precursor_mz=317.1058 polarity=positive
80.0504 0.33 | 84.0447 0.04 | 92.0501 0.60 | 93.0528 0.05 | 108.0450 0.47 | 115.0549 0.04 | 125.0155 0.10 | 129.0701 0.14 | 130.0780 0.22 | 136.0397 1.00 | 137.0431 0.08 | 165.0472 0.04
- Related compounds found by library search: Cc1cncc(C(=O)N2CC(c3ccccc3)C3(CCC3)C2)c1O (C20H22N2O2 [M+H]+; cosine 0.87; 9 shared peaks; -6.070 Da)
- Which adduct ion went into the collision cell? [M+H]+
- Monoisotopic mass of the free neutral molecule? 316.0979
- Empirical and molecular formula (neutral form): C17H17ClN2O2
- What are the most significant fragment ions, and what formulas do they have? 165.0472 C10H10Cl+; 136.0397 C7H6NO2+; 130.0780 C10H10+; 129.0701 C10H9+; 125.0155 C7H6Cl+; 108.0450 C6H6NO+; 92.0501 C6H6N+; 80.0504 C5H6N+
- Name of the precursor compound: 3-[3-(3-chlorophenyl)pyrrolidine-1-carbonyl]-5-methylpyridin-4-ol
- Assigned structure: O=C(c1cncc(C)c1O)N1CCC(c2cccc(Cl)c2)C1
- Instrument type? Bruker timsTOF Pro 2
- Collision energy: 60 eV
- Collision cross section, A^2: 178.4
